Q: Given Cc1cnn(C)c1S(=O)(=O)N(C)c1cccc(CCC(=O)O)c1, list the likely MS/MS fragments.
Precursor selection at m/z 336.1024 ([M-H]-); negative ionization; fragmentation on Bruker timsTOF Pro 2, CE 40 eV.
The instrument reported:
95.062  100 C5H7N2-
159.023  68 C5H7N2O2S-
132.082  21 C9H10N-
134.096  18 C9H12N-
133.089  15
188.050  12 C6H10N3O2S-
105.058  11 C7H7N-
178.087  9 C10H12NO2-
228.151  7
68.051  5
143.999  4 C4H4N2O2S-
158.016  3 C5H6N2O2S-
81.045  3 C4H5N2-
63.962  2 O2S-
CCS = 173.7
